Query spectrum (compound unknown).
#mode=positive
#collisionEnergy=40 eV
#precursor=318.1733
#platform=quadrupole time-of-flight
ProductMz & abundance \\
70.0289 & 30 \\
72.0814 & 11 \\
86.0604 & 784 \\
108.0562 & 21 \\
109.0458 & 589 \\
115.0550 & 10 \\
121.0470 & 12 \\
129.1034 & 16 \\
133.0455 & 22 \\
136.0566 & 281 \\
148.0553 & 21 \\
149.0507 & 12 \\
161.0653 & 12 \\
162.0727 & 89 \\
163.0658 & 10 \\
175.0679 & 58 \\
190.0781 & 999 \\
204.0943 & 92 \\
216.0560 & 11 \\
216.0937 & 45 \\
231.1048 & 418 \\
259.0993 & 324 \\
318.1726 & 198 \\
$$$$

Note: [M+H]+ assumed; M = 318.1733 - 1.0073 = 317.1660 Da.
Got 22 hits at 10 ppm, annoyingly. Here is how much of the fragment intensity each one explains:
C16H20FN5O +2.6 ppm, 90%
C8H24FN7O3S +4.7 ppm, 67%
C15H24FNO5 +6.8 ppm, 56%
C11H23N7O2S +8.3 ppm, 84%
m/z 109.0458 fits C16H20FN5O (as C7H6F+) and rules out C11H23N7O2S.
Since C16H20FN5O explains more fragment intensity than any rival, it was chosen (+2.6 ppm, RDBE 9).
Main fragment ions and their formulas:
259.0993 C13H12FN4O+, loss of C3H9N
231.1048 C12H12FN4+, loss of C4H9NO
216.0937 C12H11FN3+, loss of C4H10N2O
204.0943 C11H11FN3+, loss of C5H10N2O
190.0781 C10H9FN3+, loss of C6H12N2O
175.0679 C10H8FN2+, loss of C6H13N3O
109.0458 C7H6F+, loss of C9H15N5O; fluorobenzyl
86.0604 C4H8NO+, loss of C12H13FN4
70.0289 C3H4NO+, loss of C13H17FN4
For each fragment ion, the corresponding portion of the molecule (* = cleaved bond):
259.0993 *C(=O)N1CCn2c(Cc3ccccc3F)nnc2C1
231.1048 *N1CCn2c(Cc3ccccc3F)nnc2C1
216.0937 *CCn1c(C*)nnc1Cc1ccccc1F
109.0458 *Cc1ccccc1F
Solution: N-ethyl-3-[(2-fluorophenyl)methyl]-N-methyl-5H,6H,7H,8H-[1,2,4]triazolo[4,3-a]pyrazine-7-carboxamide (C16H20FN5O), SMILES CCN(C)C(=O)N1CCn2c(Cc3ccccc3F)nnc2C1.
